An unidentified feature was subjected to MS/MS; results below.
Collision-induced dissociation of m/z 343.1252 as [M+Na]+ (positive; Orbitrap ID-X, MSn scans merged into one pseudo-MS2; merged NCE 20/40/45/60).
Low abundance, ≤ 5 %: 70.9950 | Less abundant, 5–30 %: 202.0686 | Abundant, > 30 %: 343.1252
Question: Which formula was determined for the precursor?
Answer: C17H21FN2NaOS+
Question: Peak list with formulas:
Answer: 202.0686 C12H12NS+
Question: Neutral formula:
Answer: C17H21FN2OS
Question: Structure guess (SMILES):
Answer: OCC1CC(F)CN1Cc1csc(CCc2ccccc2)n1
Question: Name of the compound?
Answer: [(2S,4S)-4-fluoro-1-{[2-(2-phenylethyl)-1,3-thiazol-4-yl]methyl}pyrrolidin-2-yl]methanol
